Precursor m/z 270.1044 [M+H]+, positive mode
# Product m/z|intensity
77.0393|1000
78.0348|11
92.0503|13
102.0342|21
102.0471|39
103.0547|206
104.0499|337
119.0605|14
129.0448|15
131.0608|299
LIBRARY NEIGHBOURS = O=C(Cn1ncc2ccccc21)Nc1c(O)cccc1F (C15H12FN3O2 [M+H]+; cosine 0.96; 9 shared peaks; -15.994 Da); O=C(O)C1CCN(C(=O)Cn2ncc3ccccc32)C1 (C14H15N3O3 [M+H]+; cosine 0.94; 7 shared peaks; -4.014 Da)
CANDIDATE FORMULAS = C7H14ClF2N7 (+1.5 ppm), C15H12FN3O (+2.5 ppm), C8H20N3O3PS (+3.1 ppm), C14H17ClFNO (-4.3 ppm), C18H11N3 (+6.8 ppm); 21 CHNOPSFCl formulas within 10 ppm
FORMULA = C15H12FN3O
PRECURSOR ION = C15H13FN3O+
FRAGMENTS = 131.0608 C8H7N2+; 104.0499 C7H6N+
RDBE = 11
SMILES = O=C(Cn1ncc2ccccc21)Nc1ccc(F)cc1
INSTRUMENT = Bruker timsTOF Pro 2
COLLISION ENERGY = 60 eV
CCS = 161.5
